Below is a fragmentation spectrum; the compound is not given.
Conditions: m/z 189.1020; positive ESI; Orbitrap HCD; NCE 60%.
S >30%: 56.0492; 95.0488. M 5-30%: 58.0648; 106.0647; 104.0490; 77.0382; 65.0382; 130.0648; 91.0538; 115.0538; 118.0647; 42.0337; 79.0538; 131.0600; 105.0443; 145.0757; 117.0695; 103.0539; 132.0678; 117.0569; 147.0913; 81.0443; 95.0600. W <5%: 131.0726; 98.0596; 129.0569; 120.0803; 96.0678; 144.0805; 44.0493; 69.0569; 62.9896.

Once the [M+H]+ adduct is accounted for, M = 189.1020 - 1.0073 = 188.0947 Da.
Searching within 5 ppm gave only C11H12N2O (-1.3 ppm, RDBE 7), so the assignment is unambiguous.
With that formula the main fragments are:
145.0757 C9H9N2+, loss of C2H4O
132.0678 C8H8N2+, loss of C3H5O
131.0600 C8H7N2+, loss of C3H6O
79.0538 C6H7+, loss of C5H6N2O
77.0382 C6H5+, loss of C5H8N2O; phenyl
Substructure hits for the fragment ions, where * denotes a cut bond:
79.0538 *c1ccccc1
77.0382 *c1ccccc1
Which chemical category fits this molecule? Pyrazoles
Hit: antipyrine, C11H12N2O, Cc1cc(=O)n(-c2ccccc2)n1C
